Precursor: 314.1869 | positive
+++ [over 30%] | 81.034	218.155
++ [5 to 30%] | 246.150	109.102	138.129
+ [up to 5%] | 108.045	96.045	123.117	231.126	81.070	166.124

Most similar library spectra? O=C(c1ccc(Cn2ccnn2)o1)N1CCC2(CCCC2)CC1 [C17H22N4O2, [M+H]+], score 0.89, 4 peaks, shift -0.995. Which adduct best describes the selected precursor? [M+H]+. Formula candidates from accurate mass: C12H29Cl2N5 (-1.2 ppm), C18H23N3O2 (+1.9 ppm), C11H20FN9O (+6.8 ppm), C11H28FN5S2 (+8.3 ppm), C15H27N3O2S (-8.9 ppm); 26 CHNOPSFCl formulas within 10 ppm. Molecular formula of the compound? C18H23N3O2. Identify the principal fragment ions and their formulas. 246.150 C15H20NO2+; 218.155 C14H20NO+; 138.129 C9H16N+; 109.102 C8H13+; 81.034 C5H5O+. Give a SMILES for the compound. CC1(C)CN(C(=O)c2ccc(Cn3cccn3)o2)C2CCCC21. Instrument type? Bruker timsTOF Pro 2. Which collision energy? 40 eV. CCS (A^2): 176.0.
